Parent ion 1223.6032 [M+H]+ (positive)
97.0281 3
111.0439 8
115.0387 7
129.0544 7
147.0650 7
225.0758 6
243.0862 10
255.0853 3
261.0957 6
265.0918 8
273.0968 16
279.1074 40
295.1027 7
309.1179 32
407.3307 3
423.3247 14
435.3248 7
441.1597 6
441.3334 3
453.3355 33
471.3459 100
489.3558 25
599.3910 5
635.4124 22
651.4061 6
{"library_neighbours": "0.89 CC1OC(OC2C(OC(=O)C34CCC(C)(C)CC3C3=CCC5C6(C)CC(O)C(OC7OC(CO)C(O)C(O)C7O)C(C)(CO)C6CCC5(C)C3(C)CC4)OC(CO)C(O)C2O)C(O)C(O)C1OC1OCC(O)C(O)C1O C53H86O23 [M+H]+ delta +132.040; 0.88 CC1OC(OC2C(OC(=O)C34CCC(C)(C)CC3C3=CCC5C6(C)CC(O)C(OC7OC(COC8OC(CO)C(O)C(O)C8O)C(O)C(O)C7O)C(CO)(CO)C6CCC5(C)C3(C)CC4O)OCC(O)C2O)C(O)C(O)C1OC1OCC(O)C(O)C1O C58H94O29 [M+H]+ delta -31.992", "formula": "C58H94O27", "fragments": "635.4124 C36H59O9+; 309.1179 C12H21O9+; 279.1074 C11H19O8+; 273.0968 C12H17O7+; 243.0862 C11H15O6+; 147.0650 C6H11O4+; 129.0544 C6H9O3+; 115.0387 C5H7O3+", "np_class": "Terpenoids; Triterpenoids; Oleanane triterpenoids", "smiles": "CC1OC(OC2C(OC(=O)C34CCC(C)(C)CC3C3=CCC5C6(C)CC(O)C(OC7OC(CO)C(O)C(O)C7O)C(C)(CO)C6CCC5(C)C3(C)CC4)OC(CO)C(O)C2O)C(O)C(OC2OCC(O)(CO)C2O)C1OC1OCC(O)C(O)C1O", "name": "Polygalasaponin V", "instrument": "Orbitrap ID-X", "collision_energy": "NCE 15"}
